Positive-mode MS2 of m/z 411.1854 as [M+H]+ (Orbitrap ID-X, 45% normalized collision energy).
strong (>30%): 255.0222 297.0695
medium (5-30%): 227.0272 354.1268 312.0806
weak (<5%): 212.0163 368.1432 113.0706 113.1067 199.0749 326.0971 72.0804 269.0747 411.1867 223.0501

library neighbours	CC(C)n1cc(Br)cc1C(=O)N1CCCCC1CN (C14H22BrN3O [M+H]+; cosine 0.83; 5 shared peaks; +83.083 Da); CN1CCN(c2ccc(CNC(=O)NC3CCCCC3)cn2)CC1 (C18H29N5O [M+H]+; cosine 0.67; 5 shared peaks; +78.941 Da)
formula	C22H26N4O2S
fragments	354.1268 C19H20N3O2S+; 312.0806 C16H14N3O2S+; 297.0695 C16H13N2O2S+; 255.0222 C13H7N2O2S+; 227.0272 C12H7N2OS+
smiles	CC(C)N1C(=O)c2cccnc2Sc2cc(C(=O)N3CCCN(C)CC3)ccc21
